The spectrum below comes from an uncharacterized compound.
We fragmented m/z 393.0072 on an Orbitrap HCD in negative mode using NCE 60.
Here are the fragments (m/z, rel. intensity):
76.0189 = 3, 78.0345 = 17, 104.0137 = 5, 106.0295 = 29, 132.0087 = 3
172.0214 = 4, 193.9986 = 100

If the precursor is [M-H]-, then M = 393.0072 + 1.0073 = 394.0145 Da.
121 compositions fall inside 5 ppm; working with C15H8ClF5N2O3 (+0.3 ppm; RDBE 10).
The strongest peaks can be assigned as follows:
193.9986 C7H4ClF3N-, loss of C8H3F2NO3
172.0214 C7H4F2NO2-, loss of C8H3ClF3NO
106.0295 C6H4NO-, loss of C9H3ClF5NO2
104.0137 C6H2NO-, loss of C9H5ClF5NO2
78.0345 C5H4N-, loss of C10H3ClF5NO3
76.0189 C5H2N-, loss of C10H5ClF5NO3
Substructure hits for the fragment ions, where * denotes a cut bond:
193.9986 *Nc1ccc(Cl)c(C(F)(F)F)c1
172.0214 *Nc1ccc2c(c1)OC(F)(F)O2
Result: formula C15H8ClF5N2O3, SMILES O=C(Nc1ccc2c(c1)OC(F)(F)O2)Nc1ccc(Cl)c(C(F)(F)F)c1
